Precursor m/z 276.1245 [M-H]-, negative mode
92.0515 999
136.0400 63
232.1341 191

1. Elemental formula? C15H19NO4
2. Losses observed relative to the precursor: CO2 (carbon dioxide) to 232.1341
3. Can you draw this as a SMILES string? O=C(CCC1CCOCC1)Nc1ccc(C(=O)O)cc1
4. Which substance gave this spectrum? 4-[3-(oxan-4-yl)propanamido]benzoic acid
5. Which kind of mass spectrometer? Bruker timsTOF Pro 2
6. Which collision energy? 40 eV
7. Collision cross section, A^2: 176.8
